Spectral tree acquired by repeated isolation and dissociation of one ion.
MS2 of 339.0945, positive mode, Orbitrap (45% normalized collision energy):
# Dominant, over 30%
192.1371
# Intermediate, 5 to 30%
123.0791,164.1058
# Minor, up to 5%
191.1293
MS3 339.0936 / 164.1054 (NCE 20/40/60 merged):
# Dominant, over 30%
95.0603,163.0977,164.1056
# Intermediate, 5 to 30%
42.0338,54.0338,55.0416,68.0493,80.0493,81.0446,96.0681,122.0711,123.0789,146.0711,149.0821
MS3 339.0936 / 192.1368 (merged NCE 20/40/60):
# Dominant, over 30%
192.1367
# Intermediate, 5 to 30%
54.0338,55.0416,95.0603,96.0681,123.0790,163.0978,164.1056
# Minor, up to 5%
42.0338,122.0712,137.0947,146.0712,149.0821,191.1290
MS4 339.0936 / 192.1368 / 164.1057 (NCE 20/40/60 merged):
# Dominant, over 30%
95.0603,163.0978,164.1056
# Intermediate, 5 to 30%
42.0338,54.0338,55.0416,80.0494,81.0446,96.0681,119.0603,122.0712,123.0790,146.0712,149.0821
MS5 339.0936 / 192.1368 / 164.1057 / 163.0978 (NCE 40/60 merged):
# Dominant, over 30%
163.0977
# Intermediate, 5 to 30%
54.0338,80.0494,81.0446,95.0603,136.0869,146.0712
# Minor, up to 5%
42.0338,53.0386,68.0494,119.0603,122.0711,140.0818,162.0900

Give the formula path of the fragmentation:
C14H19N4O2S2+, minus C6H7O2S2 gives C8H12N4+
C14H19N4O2S2+, minus C4H3O2S2 gives C10H16N4+, minus C2H4 gives C8H12N4+, minus H gives C8H11N4+
- In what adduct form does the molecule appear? [M+H]+
- MolecularFormula: C14H18N4O2S2
- Deduced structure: Cc1nc(N2CCCC2)nc(C)c1NS(=O)(=O)c1cccs1
